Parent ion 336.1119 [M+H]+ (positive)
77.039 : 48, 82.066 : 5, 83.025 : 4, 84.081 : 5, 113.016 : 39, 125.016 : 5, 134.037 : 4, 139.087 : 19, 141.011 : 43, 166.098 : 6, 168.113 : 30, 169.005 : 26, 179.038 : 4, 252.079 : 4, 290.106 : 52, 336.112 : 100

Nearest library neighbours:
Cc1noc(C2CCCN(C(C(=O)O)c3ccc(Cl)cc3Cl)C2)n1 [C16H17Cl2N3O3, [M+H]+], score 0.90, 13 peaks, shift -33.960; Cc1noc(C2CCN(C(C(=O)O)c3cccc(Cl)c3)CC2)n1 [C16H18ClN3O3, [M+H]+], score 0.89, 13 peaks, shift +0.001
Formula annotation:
C16H18ClN3O3
Which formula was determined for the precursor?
C16H19ClN3O3+
Annotate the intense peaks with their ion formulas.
290.106 C15H17ClN3O+; 168.113 C8H14N3O+; 141.011 C7H6ClO+; 113.016 C6H6Cl+; 77.039 C6H5+
Anyone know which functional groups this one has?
carboxylic acid, tertiary amine, benzene ring, piperidine, aryl chloride
Q: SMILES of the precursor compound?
c1(C(C(=O)O)N2CCCC(c3nc(C)no3)C2)cccc(Cl)c1
Which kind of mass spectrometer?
Bruker timsTOF Pro 2
Collision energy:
20/40/60 eV combined
Collision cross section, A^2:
181.9
